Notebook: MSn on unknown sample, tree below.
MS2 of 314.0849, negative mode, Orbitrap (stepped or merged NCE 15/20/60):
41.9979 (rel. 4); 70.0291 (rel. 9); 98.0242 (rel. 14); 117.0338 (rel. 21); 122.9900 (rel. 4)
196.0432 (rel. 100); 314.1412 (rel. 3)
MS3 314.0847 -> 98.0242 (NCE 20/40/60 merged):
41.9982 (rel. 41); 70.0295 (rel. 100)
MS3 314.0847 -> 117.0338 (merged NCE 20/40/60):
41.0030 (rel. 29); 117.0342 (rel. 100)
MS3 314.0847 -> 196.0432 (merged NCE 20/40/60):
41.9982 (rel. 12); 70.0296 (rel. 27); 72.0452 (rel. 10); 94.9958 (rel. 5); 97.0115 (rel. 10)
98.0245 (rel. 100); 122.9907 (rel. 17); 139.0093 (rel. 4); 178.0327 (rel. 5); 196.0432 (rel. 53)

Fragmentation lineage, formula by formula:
C17H16NO3S- -(C13H12OS)-> C4H4NO2-
C17H16NO3S- -(C9H11NO2S)-> C8H5O-
C17H16NO3S- -(C8H6O)-> C9H10NO2S-
- Adduct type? [M-H]-
- Formula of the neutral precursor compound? C17H17NO3S
- Can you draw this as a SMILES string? CC(O)(CNC(=O)Cc1ccsc1)c1cc2ccccc2o1
